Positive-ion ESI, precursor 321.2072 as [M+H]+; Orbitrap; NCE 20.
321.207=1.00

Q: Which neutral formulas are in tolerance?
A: C20H24N4 (-0.5 ppm), C17H25FN4O (-4.1 ppm), C17H30F2OS (+4.3 ppm); 9 CHNOPSFCl formulas within 5 ppm
Q: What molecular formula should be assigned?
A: C20H24N4
